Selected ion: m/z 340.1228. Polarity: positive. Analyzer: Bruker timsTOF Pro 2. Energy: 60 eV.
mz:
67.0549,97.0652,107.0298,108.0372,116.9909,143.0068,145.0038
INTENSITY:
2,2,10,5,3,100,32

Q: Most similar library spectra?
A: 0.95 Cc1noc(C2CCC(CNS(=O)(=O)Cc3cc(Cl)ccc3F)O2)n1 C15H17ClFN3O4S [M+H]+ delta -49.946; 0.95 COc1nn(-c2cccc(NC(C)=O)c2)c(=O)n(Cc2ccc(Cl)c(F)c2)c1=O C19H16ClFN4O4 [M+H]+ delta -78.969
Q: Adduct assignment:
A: [M+H]+
Q: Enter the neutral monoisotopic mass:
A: 339.1150
Q: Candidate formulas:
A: C8H21Cl2F2N7O (+0.7 ppm), C16H19ClFN3O2 (+1.6 ppm), C16H21NO5S (+4.4 ppm), C11H19ClF5N3O (+5.4 ppm); 63 CHNOPSFCl formulas within 10 ppm
Q: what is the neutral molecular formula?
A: C16H19ClFN3O2
Q: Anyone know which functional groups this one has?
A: secondary amine; benzene ring; aryl fluoride; aryl chloride
Q: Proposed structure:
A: Cc1noc(C(NCc2cc(Cl)ccc2F)C2CCOCC2)n1
Q: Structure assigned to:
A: [(5-chloro-2-fluorophenyl)methyl][(3-methyl-1,2,4-oxadiazol-5-yl)(oxan-4-yl)methyl]amine
